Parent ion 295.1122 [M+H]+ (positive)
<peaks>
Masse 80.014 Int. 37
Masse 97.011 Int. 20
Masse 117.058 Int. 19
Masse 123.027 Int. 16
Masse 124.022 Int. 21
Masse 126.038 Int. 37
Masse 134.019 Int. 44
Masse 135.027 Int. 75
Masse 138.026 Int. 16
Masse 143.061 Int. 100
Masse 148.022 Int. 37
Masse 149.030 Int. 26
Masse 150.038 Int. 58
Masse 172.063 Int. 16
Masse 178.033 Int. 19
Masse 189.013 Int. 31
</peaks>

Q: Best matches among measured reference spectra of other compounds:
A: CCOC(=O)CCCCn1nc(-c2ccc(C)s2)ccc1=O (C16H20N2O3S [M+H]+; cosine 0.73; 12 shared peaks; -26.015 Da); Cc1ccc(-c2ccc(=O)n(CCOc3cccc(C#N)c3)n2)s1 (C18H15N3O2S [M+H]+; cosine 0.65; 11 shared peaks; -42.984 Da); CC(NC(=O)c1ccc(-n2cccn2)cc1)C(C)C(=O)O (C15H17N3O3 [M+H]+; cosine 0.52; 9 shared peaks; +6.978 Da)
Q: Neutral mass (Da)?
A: 294.1038
Q: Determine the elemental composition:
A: C14H18N2O3S
Q: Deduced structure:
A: CCOCC(O)Cn1nc(-c2ccc(C)s2)ccc1=O
Q: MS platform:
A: Bruker timsTOF Pro 2
Q: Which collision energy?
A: 60 eV
